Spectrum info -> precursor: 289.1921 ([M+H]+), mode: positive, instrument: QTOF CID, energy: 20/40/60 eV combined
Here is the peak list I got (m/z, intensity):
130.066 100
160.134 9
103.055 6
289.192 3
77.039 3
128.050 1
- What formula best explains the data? C17H24N2O2
- Detected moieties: alcohol, tertiary amine, benzene ring, indole
- SMILES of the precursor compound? CN(Cc1ccc2cc[nH]c2c1)CC(O)C1(O)CCCC1
